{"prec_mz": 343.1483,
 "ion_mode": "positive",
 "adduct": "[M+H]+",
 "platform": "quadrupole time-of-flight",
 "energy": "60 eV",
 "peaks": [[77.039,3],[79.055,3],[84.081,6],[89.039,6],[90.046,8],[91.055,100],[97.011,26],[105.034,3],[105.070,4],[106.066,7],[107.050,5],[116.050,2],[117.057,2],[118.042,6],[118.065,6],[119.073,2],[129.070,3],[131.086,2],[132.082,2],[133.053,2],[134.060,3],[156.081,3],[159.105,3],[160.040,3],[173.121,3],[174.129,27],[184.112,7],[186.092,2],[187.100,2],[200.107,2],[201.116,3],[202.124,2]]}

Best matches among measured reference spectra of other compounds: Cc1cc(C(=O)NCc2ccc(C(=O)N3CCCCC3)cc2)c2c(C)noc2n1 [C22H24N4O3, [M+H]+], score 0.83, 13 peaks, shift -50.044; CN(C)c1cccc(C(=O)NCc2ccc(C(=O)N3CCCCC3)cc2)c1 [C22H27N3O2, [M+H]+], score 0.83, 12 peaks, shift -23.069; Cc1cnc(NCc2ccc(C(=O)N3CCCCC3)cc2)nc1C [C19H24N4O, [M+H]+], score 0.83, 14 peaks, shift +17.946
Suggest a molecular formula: C19H22N2O2S
Ring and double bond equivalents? 10
Enter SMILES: c1cc(C(=O)N2CCCCC2)ccc1CNC(=O)Cc1ccsc1
